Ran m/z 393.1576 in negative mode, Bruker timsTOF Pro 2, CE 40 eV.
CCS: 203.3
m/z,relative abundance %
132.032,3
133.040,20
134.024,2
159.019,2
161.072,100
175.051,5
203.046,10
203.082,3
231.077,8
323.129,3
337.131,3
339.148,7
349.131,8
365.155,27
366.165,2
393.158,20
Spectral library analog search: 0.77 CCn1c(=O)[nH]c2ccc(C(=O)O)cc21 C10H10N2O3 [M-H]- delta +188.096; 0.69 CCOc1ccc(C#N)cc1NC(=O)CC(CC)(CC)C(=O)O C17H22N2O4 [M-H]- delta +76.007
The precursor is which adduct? [M-H]-
Which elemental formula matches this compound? C21H22N4O4
Give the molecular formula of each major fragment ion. 349.131 C19H17N4O3-, 231.077 C12H11N2O3-, 203.046 C10H7N2O3-, 161.072 C9H9N2O-, 133.040 C7H5N2O-
What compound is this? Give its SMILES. CCn1c(=O)n(CCC(=O)Nc2ccc3c(c2)NC(=O)C(C)O3)c2ccccc21
